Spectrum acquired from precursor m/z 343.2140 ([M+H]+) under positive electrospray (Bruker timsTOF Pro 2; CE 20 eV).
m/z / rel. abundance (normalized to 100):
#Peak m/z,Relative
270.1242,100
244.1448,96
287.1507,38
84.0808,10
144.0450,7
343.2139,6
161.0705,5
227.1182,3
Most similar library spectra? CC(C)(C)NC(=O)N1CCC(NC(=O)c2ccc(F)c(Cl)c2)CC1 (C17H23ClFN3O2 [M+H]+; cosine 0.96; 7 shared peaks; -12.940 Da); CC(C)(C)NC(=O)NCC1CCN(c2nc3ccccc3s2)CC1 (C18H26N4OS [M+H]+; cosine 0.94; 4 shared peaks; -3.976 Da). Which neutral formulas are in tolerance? C17H31N2O3P (-1.5 ppm), C19H26N4O2 (+3.4 ppm), C9H24F2N10O2 (+4.5 ppm), C19H34OS2 (+4.7 ppm); 32 CHNOPSFCl formulas within 10 ppm. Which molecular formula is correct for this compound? C19H26N4O2. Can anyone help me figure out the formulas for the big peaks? 287.1507 C15H19N4O2+, 270.1242 C15H16N3O2+, 244.1448 C14H18N3O+, 161.0705 C9H9N2O+, 144.0450 C9H6NO+, 84.0808 C5H10N+. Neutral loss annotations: C4H8 (butene) to 287.1507. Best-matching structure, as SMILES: CC(C)(C)NC(=O)N1CCC(NC(=O)c2cccc(CC#N)c2)CC1.
